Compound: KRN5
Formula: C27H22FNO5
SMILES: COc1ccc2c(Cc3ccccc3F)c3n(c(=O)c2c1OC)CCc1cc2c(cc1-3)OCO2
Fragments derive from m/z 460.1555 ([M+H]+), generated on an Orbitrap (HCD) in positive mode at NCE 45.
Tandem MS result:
| m/z | rel. int. |
|---|---|
| 46.0650 | 4 |
| 119.0851 | 12 |
| 318.0771 | 3 |
| 321.0625 | 3 |
| 332.0910 | 3 |
| 336.0862 | 7 |
| 402.1141 | 4 |
| 416.1298 | 9 |
| 427.1218 | 6 |
| 430.1086 | 100 |
| 444.1262 | 3 |
| 445.1321 | 55 |
| 460.1550 | 8 |
